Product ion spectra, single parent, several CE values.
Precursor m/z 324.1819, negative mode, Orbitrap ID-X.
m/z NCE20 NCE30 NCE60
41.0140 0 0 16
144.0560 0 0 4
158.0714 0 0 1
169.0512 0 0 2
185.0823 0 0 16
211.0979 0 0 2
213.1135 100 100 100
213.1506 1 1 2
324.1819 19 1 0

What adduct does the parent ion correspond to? [M-H]-. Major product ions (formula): 185.0823 C10H9N4-; 41.0140 CHN2-. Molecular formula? C18H23N5O. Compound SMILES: O=C(NC1CCCC1)N1CCCC1c1nc(-c2ccccc2)n[nH]1.
